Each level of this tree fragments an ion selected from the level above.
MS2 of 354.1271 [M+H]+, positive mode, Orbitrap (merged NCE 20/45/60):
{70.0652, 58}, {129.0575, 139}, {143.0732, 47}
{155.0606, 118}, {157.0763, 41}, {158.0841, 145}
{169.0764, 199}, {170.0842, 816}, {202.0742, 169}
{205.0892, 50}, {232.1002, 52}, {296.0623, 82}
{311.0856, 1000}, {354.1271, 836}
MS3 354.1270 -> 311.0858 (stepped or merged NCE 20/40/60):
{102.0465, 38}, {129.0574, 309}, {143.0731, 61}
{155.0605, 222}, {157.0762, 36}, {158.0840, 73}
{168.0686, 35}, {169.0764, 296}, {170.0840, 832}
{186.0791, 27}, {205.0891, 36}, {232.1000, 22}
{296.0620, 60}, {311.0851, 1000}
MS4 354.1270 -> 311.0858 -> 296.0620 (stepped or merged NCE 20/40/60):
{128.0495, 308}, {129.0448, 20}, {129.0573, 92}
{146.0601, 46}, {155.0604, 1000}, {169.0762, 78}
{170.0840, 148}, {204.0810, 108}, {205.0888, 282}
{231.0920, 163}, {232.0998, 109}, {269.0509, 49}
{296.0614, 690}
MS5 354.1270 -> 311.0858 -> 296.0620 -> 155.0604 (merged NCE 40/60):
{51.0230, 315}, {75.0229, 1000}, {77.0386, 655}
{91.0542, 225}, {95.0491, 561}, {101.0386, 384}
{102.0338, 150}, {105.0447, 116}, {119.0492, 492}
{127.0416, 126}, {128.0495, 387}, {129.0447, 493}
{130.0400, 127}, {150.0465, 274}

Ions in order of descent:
C19H20N3O2S+ -(C2H5N)-> C17H15N2O2S+ -(CH3)-> C16H12N2O2S+ -(C6H5O2S)-> C10H7N2+
Molecular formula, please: C19H19N3O2S. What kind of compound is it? Diazinanes / Piperazines. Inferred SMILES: O=S(=O)(c1ccccc1)c1cnc2c(N3CCNCC3)cccc2c1. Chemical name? Intepirdine.
